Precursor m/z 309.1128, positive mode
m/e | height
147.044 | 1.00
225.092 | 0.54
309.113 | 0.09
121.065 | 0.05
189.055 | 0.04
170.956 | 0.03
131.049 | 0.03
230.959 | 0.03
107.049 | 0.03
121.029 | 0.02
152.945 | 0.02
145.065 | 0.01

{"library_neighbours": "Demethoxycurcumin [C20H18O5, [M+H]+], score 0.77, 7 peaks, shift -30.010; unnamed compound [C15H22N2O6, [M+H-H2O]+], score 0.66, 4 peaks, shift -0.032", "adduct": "[M+H]+", "neutral_mass": "308.1049", "candidate_formulas": "C9H20ClF3N4S (+1.9 ppm), C19H16O4 (+2.2 ppm), C17H18F2OS (+2.9 ppm); 25 CHNOPSFCl formulas within 5 ppm", "formula": "C19H16O4", "np_class": "Shikimates and Phenylpropanoids / Diarylheptanoids", "name": "Bisdemethoxycurcumin", "smiles": "O=C(C=Cc1ccc(O)cc1)CC(=O)C=Cc1ccc(O)cc1", "instrument": "Orbitrap ID-X", "collision_energy": "NCE 20%"}
